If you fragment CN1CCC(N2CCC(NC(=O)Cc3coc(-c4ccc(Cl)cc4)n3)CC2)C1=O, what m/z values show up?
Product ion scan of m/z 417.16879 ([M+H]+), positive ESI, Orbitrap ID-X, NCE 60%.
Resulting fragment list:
ion at 44.04933, 0.290 <C2H6N+> / ion at 58.06488, 0.549 <C3H8N+> / ion at 70.06489, 0.156 <C4H8N+> / ion at 99.09130, 0.679 <C5H11N2+> / ion at 110.09605, 0.555 <C7H12N+> / ion at 127.08620, 1.000 <C6H11N2O+>
